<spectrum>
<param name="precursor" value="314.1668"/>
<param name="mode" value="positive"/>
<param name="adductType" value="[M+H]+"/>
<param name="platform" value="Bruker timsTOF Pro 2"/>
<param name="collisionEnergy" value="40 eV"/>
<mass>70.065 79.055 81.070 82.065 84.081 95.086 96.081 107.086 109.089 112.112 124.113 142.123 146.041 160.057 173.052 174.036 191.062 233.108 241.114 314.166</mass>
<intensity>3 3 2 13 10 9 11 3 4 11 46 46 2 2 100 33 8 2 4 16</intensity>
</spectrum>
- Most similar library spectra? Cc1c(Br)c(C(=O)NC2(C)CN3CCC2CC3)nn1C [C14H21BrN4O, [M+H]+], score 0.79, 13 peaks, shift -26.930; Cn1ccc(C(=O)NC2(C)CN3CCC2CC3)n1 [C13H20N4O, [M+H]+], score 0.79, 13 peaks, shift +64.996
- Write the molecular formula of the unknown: C18H20FN3O
- Fragmentation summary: 174.036 C10H5FNO+; 173.052 C10H6FN2+; 124.113 C8H14N+
- Moieties: amide; tertiary amine; benzene ring; pyridine; piperidine; aryl fluoride
- Propose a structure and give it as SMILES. CC1(NC(=O)c2cc(F)cc3cccnc23)CN2CCC1CC2
